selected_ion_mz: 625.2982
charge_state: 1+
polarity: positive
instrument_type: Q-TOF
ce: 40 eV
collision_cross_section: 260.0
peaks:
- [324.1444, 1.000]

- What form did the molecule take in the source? [2M+Na]+
- Chemical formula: C15H19N5O2
